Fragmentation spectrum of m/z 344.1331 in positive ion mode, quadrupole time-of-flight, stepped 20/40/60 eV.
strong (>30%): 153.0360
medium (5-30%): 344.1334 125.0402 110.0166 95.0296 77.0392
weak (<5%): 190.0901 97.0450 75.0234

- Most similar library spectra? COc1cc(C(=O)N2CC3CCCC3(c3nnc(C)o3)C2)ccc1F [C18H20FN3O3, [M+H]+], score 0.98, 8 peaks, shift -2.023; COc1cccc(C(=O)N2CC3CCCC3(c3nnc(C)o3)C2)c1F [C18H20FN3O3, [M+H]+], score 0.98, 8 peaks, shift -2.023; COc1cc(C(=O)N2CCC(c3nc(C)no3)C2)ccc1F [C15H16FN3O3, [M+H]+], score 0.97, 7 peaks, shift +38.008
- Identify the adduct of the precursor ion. [M+H]+
- Formulas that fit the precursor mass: C16H22FNO4S (+1.4 ppm), C14H24F3NOS2 (+2.0 ppm), C15H25Cl2F2NO (-6.7 ppm), C14H21F4NO2S (+8.5 ppm); 59 CHNOPSFCl formulas within 10 ppm
- Which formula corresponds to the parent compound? C16H22FNO4S
- Formula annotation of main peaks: 125.0402 C7H6FO+, 110.0166 C6H3FO+, 95.0296 C6H4F+
- Compute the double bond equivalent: 6
- Enter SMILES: COc1cc(C(=O)N(C)C2CCCCC2S(C)(=O)=O)ccc1F
